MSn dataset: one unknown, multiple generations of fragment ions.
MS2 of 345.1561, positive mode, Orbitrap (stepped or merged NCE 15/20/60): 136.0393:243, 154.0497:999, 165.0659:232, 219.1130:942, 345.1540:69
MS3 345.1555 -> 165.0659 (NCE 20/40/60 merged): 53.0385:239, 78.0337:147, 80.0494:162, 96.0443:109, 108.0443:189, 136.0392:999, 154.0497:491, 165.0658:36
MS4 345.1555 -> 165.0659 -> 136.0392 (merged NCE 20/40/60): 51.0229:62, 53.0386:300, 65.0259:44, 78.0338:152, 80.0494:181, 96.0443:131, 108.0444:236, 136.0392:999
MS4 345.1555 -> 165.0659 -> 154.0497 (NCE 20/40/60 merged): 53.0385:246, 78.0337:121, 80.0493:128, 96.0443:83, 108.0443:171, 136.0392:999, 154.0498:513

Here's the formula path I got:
C17H21N4O4+ -(C9H12N2O2)-> C8H9N2O2+ -(CH3N)-> C7H6NO2+
adduct: [M+H]+
formula: C17H20N4O4
smiles: COc1nccnc1OC1CCCN(C(=O)c2cccn(C)c2=O)C1
